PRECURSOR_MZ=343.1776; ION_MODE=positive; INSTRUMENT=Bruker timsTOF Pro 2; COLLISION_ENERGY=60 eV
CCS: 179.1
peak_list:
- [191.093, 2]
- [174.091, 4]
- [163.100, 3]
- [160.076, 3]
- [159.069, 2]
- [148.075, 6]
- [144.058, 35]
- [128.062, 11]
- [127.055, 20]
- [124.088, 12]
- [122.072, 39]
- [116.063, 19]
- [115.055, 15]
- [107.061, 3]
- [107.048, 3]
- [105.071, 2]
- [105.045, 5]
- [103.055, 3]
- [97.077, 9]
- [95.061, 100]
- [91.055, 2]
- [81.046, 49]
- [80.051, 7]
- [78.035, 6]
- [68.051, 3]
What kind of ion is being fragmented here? [M+H]+
Chemical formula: C18H22N4O3
Functional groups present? amide, alcohol, methoxy, aniline nitrogen, benzene ring, pyrrolidine, pyrimidine
Deduced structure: N1(C(=O)c2cc(C)nc(NC)n2)CC(O)CC1c1cccc(OC)c1
Substance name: 5-(3-methoxyphenyl)-1-[6-methyl-2-(methylamino)pyrimidine-4-carbonyl]pyrrolidin-3-ol
